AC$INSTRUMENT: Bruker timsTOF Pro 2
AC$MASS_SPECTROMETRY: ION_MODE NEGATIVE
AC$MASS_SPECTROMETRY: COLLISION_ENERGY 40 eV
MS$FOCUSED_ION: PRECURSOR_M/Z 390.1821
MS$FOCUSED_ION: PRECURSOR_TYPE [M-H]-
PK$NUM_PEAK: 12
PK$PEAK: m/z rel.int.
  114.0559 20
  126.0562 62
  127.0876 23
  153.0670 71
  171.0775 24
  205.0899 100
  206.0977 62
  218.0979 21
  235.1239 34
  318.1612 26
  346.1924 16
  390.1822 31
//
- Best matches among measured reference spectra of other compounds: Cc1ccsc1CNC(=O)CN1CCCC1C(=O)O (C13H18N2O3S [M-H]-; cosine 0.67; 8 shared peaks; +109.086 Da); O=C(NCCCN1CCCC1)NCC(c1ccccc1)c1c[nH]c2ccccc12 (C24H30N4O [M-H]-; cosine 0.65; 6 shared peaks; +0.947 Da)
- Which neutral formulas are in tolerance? C23H25N3O3 (-0.6 ppm), C17H30ClF4NO2 (-1.9 ppm), C17H33ClF3NOS (-7.6 ppm); 81 CHNOPSFCl formulas within 10 ppm
- Anyone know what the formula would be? C23H25N3O3
- DBE: 13
- Structure, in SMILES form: O=C(CN1CCCC1C(=O)O)NCC(c1ccccc1)c1c[nH]c2ccccc12
